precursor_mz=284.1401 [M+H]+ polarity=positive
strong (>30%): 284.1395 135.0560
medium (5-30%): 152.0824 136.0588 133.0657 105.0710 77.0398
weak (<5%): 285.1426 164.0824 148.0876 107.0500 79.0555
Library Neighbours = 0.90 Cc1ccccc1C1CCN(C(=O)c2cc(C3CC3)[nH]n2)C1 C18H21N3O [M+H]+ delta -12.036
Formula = C16H17N3O2
Diagnostic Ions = 77.0398 = phenyl
Smiles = c12ccccc1CC(CNC(=O)c1cc(C3CC3)[nH]n1)O2
Instrument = Bruker timsTOF Pro 2
Collision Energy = 20/40/60 eV combined
Ccs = 169.4
